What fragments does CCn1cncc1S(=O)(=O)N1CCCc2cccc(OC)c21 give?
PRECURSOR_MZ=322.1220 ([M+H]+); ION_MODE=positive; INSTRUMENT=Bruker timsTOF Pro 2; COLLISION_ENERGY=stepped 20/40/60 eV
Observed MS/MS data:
m/z | int | assignment
69.0447 | 107 | C3H5N2+
87.0010 | 32 | C2H3N2S+
97.0763 | 279 | C5H9N2+
103.0544 | 65 | C8H7+
104.0511 | 36 | C7H6N+
106.0654 | 87 | C7H8N+
114.9964 | 75 | C3H3N2OS+
118.0652 | 68 | C8H8N+
119.0730 | 74 | C8H9N+
120.0446 | 38 | C7H6NO+
130.0655 | 265 | C9H8N+
134.0604 | 89 | C8H8NO+
146.0603 | 106 | C9H8NO+
147.0681 | 218 | C9H9NO+
161.0382 | 382 | C5H9N2O2S+
162.0918 | 1000 | C10H12NO+
172.0972 | 32 | 
226.1339 | 38 | 
258.1600 | 46 | 
322.1221 | 335 | C15H20N3O3S+
